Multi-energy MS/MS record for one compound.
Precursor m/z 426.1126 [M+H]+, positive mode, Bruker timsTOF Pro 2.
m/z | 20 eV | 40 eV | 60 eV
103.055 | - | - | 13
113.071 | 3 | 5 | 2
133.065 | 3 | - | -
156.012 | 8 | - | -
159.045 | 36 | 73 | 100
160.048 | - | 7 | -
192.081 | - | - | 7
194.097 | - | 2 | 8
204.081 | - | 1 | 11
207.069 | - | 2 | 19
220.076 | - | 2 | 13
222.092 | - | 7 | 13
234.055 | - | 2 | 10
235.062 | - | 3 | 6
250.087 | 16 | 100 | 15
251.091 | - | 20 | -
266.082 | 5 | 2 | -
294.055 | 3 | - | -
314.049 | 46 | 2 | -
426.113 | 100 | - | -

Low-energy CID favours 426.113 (C21H20N3O5S+), whereas high-energy CID favours 159.045 (C10H7O2+).
Propose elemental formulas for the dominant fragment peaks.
314.049 C16H12NO4S+; 250.087 C16H12NO2+; 234.055 C15H8NO2+; 222.092 C15H12NO+; 220.076 C15H10NO+; 204.081 C15H10N+; 159.045 C10H7O2+; 103.055 C8H7+
Which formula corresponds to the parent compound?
C21H19N3O5S
Q: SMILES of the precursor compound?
Cc1noc(NS(=O)(=O)c2ccc(NC(=O)c3oc4ccccc4c3C)cc2)c1C
